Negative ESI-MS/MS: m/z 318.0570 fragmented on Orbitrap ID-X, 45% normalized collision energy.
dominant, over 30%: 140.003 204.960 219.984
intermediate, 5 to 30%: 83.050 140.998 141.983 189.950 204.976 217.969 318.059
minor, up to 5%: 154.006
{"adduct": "[M-H]-", "neutral_mass": "319.0645", "formula": "C13H18ClNO4S", "fragments": "219.984 C7H7ClNO3S-; 217.969 C7H5ClNO3S-; 83.050 C5H7O-", "smiles": "C(O)(CCNS(=O)(=O)c1ccc(OC)c(Cl)c1)C1CC1"}
